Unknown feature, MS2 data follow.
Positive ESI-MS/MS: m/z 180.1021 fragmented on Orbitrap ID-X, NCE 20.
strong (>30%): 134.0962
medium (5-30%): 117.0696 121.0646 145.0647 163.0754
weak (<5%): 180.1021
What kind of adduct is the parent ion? [M+H]+. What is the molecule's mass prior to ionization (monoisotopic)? 179.0946. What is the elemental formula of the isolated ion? C10H14NO2+. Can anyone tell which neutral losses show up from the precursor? H3N (ammonia) to 163.0754, CH2O2 (formic acid (or H2O + CO)) to 134.0962. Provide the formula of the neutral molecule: C10H13NO2. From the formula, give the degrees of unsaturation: 5. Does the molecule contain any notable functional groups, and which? carboxylic acid, primary amine, benzene ring. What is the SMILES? C(=O)(O)C(N)Cc1ccc(C)cc1.
